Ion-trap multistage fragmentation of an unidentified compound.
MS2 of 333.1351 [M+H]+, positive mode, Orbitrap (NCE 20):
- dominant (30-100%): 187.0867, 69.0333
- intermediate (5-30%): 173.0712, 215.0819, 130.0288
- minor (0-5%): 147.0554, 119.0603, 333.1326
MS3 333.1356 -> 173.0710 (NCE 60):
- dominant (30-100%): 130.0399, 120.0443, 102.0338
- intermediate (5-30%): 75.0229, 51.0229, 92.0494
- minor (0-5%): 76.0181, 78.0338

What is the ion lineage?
C19H17N4O2+ -(C9H8N2O)-> C10H9N2O+
formula	C19H16N4O2
smiles	CC(Cc1nc(-c2ccccc2)no1)NC(=O)c1cccc(C#N)c1
